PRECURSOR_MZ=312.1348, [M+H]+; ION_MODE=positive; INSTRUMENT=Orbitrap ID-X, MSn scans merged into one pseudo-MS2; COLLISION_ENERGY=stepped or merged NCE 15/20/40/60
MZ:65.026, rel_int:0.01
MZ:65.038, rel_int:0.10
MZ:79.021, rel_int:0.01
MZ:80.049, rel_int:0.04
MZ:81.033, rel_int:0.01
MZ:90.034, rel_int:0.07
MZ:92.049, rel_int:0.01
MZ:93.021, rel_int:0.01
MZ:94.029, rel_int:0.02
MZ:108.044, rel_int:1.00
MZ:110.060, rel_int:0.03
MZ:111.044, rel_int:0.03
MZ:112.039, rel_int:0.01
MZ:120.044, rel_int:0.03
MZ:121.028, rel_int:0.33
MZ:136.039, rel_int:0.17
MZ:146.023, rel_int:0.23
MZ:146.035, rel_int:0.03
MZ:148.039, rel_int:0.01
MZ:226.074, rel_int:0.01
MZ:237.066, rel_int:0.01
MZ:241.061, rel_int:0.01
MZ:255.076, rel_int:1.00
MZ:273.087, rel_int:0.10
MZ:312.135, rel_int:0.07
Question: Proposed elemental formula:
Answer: C17H17N3O3
Question: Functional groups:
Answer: amide; benzene ring; pyridine
Question: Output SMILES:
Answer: c1cc(NC(=O)c2cccc(=O)n2C)ccc1C(=O)NC1CC1
